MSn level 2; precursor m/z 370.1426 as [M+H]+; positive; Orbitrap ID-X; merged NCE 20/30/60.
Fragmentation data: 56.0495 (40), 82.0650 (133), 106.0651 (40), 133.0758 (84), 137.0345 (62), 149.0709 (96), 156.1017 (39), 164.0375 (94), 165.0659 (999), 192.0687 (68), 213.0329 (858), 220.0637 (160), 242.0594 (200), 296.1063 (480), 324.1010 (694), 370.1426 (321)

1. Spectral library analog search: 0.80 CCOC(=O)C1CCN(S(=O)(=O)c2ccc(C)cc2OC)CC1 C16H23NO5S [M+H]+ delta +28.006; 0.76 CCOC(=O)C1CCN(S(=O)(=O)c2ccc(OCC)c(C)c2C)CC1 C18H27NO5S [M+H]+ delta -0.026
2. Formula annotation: C16H23N3O5S
3. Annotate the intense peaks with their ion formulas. 324.1010 C14H18N3O4S+, 296.1063 C13H18N3O3S+, 213.0329 C8H9N2O3S+
4. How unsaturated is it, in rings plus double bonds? 7
5. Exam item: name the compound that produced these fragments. ETHYL 1-({1-OXO-1H,2H,3H,4H,5H-PYRROLO[1,2-A][1,4]DIAZEPIN-8-YL}SULFONYL)PIPERIDINE-4-CARBOXYLATE
6. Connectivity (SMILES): CCOC(=O)C1CCN(S(=O)(=O)c2cc3n(c2)CCCNC3=O)CC1
